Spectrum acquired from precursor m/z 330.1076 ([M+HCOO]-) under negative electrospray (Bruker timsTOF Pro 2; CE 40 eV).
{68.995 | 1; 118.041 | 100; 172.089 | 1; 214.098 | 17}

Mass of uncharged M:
285.1089
Best-fit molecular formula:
C13H14F3N3O
Q: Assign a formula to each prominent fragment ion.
214.098 C12H12N3O-, 118.041 C6H4N3-
Please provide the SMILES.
C1(O)(C(F)(F)F)CCCN(c2ccncc2C#N)CC1
